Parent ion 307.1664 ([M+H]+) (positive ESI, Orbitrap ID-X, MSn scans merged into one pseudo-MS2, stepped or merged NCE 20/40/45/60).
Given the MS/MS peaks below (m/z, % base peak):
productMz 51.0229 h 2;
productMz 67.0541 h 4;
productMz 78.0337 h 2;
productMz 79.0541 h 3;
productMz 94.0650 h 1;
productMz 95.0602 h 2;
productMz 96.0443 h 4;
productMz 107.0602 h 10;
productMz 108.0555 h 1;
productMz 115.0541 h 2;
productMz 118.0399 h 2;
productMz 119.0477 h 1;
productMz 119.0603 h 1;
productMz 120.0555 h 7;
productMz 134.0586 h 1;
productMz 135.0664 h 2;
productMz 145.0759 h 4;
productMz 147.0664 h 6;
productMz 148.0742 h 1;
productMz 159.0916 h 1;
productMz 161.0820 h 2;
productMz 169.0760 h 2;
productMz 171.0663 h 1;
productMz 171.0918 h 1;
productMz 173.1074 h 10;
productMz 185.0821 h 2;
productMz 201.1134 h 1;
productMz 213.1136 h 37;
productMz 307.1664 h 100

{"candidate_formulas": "C17H18N6 (-0.6 ppm), C19H21F3 (-1.3 ppm), C16H28ClFS (+2.3 ppm); 12 CHNOPSFCl formulas within 5 ppm", "formula": "C17H18N6", "precursor_ion": "C17H19N6+", "fragments": "213.1136 C12H13N4+, 173.1074 C11H13N2+, 107.0602 C6H7N2+", "groups": "pyridine, pyrrolidine, imidazole", "smiles": "c1ccc(N2CC3CCN(c4ccc5nccn5n4)C3C2)nc1"}
